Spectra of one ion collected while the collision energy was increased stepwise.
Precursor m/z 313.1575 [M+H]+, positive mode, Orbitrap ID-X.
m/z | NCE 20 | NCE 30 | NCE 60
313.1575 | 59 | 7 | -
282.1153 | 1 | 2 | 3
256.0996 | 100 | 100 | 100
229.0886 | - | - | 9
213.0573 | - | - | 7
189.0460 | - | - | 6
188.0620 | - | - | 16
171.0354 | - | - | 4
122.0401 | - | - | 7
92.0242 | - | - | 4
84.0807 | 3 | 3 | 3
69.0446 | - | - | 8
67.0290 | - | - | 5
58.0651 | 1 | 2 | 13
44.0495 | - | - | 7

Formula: C16H17FN6
Smiles: CN1CCN(c2nc(N)c(C#N)c(-c3ccc(F)cc3)n2)CC1
